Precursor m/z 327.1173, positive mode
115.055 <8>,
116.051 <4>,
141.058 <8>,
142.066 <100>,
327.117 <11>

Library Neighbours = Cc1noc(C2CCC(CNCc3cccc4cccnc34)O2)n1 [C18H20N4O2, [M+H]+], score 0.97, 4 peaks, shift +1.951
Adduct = [M+H]+
Neutral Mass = 326.1089
Formula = C18H18N2O2S
Fragments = 142.066 C10H8N+; 141.058 C10H7N+
Smiles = Cc1ccc(S(=O)(=O)NCc2cccc3cccnc23)c(C)c1
Name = 2,4-dimethyl-N-[(quinolin-8-yl)methyl]benzene-1-sulfonamide
Instrument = Bruker timsTOF Pro 2
Collision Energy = stepped 20/40/60 eV
